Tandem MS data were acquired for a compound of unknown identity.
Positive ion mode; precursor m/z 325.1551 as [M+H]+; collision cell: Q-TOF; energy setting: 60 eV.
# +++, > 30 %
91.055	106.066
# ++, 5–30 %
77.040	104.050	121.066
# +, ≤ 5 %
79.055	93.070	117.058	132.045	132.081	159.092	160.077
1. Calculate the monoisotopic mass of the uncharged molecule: 324.1474
2. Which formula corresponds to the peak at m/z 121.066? C8H9O+
3. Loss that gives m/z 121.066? C11H12N2O2
4. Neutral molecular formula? C19H20N2O3
5. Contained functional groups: amide, lactam, methoxy, benzene ring
6. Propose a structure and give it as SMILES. COc1ccccc1CC(=O)NC1CCN(c2ccccc2)C1=O
7. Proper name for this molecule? 2-(2-methoxyphenyl)-N-(2-oxo-1-phenylpyrrolidin-3-yl)acetamide
